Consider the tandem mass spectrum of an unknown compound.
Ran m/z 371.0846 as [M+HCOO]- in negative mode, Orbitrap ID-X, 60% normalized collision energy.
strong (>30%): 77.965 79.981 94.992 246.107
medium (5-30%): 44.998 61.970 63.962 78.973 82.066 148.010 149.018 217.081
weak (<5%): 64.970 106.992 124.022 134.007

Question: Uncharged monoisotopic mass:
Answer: 326.0871
Question: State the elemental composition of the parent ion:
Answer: C14H19N4O4S2-
Question: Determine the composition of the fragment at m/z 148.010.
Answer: C7H4N2S-
Question: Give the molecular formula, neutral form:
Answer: C13H18N4O2S2
Question: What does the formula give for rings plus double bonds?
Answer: 7
Question: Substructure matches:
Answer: aniline nitrogen; sulfonamide; benzene ring; piperidine; thiazole
Question: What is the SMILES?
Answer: NS(=O)(=O)NCC1CCCN(c2nc3ccccc3s2)C1
